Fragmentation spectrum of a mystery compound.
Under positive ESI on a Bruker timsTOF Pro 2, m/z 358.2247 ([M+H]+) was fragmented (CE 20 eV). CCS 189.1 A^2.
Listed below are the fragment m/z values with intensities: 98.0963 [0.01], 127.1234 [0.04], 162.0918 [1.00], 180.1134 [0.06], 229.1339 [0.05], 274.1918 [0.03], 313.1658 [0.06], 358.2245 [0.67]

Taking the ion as [M+H]+, the neutral mass is 358.2247 - 1.0073 = 357.2174 Da.
Mass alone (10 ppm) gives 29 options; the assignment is C19H27N5O2, error +2.7 ppm, RDBE 9.
Explaining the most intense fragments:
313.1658 C17H21N4O2+, loss of dimethylamine or ethylamine (C2H7N)
274.1918 C16H24N3O+, loss of C3H4N2O
229.1339 C14H17N2O+, loss of C5H11N3O
180.1134 C9H14N3O+, loss of C10H14N2O
162.0918 C10H12NO+, loss of C9H16N4O
On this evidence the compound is 2-[(dimethylamino)methyl]-N-{1-[(5-methyl-1,2,4-oxadiazol-3-yl)methyl]piperidin-3-yl}benzamide (C19H27N5O2), SMILES Cc1nc(CN2CCCC(NC(=O)c3ccccc3CN(C)C)C2)no1.
